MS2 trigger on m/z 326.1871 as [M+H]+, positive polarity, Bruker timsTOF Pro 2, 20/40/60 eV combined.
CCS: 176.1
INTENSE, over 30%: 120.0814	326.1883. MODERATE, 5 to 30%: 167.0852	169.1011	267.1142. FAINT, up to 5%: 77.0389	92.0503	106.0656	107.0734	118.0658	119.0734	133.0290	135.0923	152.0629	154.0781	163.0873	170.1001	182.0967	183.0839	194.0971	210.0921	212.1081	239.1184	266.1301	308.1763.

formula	C19H23N3O2
groups	amide, benzene ring, pyridine
smiles	CCCNC(=O)c1cccc(C(=O)NCCc2ccc(C)nc2)c1
